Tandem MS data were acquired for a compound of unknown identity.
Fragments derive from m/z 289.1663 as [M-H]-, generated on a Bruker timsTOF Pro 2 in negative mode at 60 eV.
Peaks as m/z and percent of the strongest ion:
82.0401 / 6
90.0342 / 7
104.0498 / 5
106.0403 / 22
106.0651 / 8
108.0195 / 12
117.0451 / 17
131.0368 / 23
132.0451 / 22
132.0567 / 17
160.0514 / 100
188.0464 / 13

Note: [M-H]- assumed; M = 289.1663 + 1.0073 = 290.1736 Da.
Against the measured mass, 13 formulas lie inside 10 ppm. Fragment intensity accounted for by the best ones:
C10H23ClN8 +0.5 ppm, 73%
C15H22N4O2 -2.4 ppm, 100%
C8H22N10S -4.8 ppm, 69%
C12H23FN4O3 -6.3 ppm, 66%
C13H27N2O3P -8.1 ppm, 64%
Looks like C15H22N4O2 is the answer: fragments fit, -2.4 ppm, RDBE 7.
Which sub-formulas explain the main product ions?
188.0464 C9H6N3O2-, loss of C6H15N
160.0514 C8H6N3O-, loss of C7H15NO
132.0567 C7H6N3-, loss of C8H15NO2
106.0651 C7H8N-, loss of C8H13N3O2
106.0403 C5H4N3-, loss of C10H17NO2
Cleaved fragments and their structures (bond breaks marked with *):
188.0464 *C(=O)Cc1c(C)[nH]c2ccnn2c1=O
160.0514 *Cc1c(C)[nH]c2ccnn2c1=O
Taken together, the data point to CCC(C)(CC)NC(=O)Cc1c(C)[nH]c2ccnn2c1=O (C15H22N4O2).
